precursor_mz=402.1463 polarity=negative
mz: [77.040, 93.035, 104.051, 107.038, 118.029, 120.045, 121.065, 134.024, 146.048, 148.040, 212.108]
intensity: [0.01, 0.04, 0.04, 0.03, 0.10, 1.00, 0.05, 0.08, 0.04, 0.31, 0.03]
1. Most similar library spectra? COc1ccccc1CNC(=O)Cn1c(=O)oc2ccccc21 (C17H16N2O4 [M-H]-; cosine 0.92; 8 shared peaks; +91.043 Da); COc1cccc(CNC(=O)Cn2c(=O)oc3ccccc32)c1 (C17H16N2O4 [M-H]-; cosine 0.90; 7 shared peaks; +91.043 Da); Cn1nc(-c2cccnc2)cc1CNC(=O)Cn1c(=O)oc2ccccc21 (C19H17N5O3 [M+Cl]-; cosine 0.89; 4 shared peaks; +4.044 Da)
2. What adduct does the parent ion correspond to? [M-H]-
3. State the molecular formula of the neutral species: C23H21N3O4
4. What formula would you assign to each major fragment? 148.040 C8H6NO2-, 134.024 C7H4NO2-, 121.065 C8H9O-, 120.045 C7H6NO-, 118.029 C7H4NO-
5. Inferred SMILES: Cc1ccc(C)c(Oc2ccc(CNC(=O)Cn3c(=O)oc4ccccc43)cn2)c1
6. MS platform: Bruker timsTOF Pro 2
7. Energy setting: 40 eV
8. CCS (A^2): 208.3
